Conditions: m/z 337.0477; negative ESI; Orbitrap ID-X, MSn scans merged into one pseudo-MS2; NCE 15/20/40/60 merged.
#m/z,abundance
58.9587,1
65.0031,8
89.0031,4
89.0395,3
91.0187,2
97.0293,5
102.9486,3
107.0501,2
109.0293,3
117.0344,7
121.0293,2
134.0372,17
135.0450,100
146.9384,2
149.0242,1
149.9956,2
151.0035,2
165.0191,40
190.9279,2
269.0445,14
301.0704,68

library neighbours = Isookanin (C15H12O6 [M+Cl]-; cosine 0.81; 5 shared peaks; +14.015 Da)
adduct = [M+Cl]-
formula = C16H14O6
rdbe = 10
class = O-methylated flavonoids
np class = Shikimates and Phenylpropanoids / Flavonoids
smiles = COc1cc(O)c2c(c1)OC(c1cc(O)cc(O)c1)CC2=O
name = Blumeatin
reported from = Vitex agnus-castus, Dodonaea viscosa
